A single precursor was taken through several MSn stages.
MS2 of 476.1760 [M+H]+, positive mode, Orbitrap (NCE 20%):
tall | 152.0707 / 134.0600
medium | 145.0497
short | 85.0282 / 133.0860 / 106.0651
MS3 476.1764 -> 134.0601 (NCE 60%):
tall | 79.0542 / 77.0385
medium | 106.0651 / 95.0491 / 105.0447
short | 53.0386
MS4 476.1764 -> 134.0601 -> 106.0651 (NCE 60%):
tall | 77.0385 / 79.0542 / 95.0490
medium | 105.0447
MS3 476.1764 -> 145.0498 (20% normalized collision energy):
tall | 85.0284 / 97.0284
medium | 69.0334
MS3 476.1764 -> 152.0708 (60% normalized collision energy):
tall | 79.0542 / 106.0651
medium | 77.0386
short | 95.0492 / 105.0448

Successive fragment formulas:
C20H30NO12+ -(C12H22O11)-> C8H8NO+ -(CO)-> C7H8N+
C20H30NO12+ -(C14H21NO8)-> C6H9O4+
C20H30NO12+ -(C12H20O10)-> C8H10NO2+
Q: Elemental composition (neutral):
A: C20H29NO12
Q: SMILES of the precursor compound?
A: NC(=O)C(OC1OC(COC2OC(CO)C(O)C(O)C2O)C(O)C(O)C1O)c1ccccc1
